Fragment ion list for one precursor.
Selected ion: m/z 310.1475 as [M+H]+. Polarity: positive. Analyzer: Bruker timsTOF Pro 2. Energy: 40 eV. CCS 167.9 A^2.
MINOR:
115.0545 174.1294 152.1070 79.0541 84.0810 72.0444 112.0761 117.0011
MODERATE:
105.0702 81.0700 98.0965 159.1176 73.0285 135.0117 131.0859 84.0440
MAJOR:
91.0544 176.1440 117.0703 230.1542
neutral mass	309.1399
precursor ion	C16H24NO3S+
fragments	230.1542 C15H20NO+, 176.1440 C12H18N+, 159.1176 C12H15+, 117.0703 C9H9+, 105.0702 C8H9+, 98.0965 C6H12N+, 91.0544 C7H7+, 81.0700 C6H9+
formula	C16H23NO3S
rdbe	6
groups	amide; benzene ring; piperidine
smiles	CC1(c2ccccc2)CCCN(C(=O)CCS(C)(=O)=O)C1
